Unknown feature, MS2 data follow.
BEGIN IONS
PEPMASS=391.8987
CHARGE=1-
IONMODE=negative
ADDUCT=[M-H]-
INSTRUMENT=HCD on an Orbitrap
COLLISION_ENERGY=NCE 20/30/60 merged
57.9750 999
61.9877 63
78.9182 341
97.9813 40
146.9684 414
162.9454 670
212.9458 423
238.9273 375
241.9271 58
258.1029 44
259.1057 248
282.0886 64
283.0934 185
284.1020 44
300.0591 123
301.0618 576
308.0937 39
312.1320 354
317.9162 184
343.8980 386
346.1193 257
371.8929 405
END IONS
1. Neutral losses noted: FH (hydrogen fluoride) to 371.8929
2. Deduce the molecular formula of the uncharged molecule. C11H9BrFN3OS3
3. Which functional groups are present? amide; thioether; benzene ring; aryl fluoride; aryl bromide
4. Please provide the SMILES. CSc1nsc(SCC(=O)Nc2ccc(Br)cc2F)n1
5. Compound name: N-(4-bromo-2-fluorophenyl)-2-{[3-(methylsulfanyl)-1,2,4-thiadiazol-5-yl]sulfanyl}acetamide
